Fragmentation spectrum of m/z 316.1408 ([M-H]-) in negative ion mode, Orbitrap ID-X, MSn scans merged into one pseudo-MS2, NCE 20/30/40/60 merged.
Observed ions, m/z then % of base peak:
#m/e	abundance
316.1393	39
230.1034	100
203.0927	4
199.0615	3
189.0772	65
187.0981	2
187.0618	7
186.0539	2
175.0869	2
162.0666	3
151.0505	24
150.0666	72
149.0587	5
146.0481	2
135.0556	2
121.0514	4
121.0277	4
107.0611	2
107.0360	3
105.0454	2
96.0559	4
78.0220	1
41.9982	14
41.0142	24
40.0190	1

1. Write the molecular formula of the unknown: C15H19N5O3
2. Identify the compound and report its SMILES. CCOCC(=O)Nc1cc(C)nn1-c1nc(=O)c2c([nH]1)CCC2
